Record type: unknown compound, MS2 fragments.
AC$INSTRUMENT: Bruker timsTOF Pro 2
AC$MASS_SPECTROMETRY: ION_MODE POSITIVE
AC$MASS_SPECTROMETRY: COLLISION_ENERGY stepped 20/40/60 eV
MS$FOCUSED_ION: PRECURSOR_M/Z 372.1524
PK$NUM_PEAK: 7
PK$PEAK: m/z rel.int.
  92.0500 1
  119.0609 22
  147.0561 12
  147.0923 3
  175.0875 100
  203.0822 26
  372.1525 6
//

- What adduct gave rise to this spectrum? [M+H]+
- What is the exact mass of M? 371.1445
- Assign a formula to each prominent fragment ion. 203.0822 C11H11N2O2+, 119.0609 C7H7N2+
- Neutral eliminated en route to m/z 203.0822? C9H9F2N
- Composition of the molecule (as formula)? C20H19F2N3O2
- In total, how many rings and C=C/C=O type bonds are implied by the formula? 12
- Annotation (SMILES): CCn1c(=O)n(CC(=O)N2CCc3c(F)ccc(F)c3C2)c2ccccc21
